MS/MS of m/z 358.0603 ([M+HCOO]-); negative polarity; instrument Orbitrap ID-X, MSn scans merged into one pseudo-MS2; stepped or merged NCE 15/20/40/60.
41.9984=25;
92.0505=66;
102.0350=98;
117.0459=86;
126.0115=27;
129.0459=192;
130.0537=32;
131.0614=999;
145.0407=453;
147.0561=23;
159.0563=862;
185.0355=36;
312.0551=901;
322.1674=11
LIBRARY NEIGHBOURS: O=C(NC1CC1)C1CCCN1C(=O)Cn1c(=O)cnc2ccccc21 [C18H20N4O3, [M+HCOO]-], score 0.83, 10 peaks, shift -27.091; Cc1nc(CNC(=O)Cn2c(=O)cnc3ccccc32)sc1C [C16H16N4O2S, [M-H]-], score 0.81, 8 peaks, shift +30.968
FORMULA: C16H12ClN3O2
FRAGMENTS: 312.0551 C16H11ClN3O2-; 159.0563 C9H7N2O-; 145.0407 C8H5N2O-; 131.0614 C8H7N2-; 129.0459 C8H5N2-; 117.0459 C7H5N2-; 102.0350 C7H4N-; 92.0505 C6H6N-
DIAGNOSTIC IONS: 41.9984 = cyanate
SMILES: O=C(Cn1c(=O)cnc2ccccc21)Nc1ccc(Cl)cc1
